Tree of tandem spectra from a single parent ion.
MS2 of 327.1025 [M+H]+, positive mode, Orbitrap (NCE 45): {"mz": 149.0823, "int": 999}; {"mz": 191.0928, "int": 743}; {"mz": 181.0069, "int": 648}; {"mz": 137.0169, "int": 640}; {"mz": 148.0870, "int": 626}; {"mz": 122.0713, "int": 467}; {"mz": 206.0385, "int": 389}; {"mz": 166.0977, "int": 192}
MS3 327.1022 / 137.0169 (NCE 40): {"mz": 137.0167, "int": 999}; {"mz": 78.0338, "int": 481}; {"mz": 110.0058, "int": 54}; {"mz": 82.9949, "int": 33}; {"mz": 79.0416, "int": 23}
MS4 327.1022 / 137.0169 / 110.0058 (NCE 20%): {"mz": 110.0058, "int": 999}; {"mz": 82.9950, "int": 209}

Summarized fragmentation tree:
C15H15N6OS+, minus C9H10N4O gives C6H5N2S+, minus CHN gives C5H4NS+
{"formula": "C15H14N6OS", "smiles": "O=C(c1nc2cnccc2s1)N1CCN(c2cnccn2)CC1"}
